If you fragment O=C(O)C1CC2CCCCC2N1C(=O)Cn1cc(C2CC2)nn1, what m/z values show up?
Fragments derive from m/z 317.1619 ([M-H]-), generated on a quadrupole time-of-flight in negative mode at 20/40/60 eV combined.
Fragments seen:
108.0565:82[C5H6N3-] 109.0403:21 168.1029:696[C9H14NO2-] 217.1342:82 245.1658:240 273.1717:54[C15H21N4O-] 317.1620:999[C16H21N4O3-]
CCS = 182.1
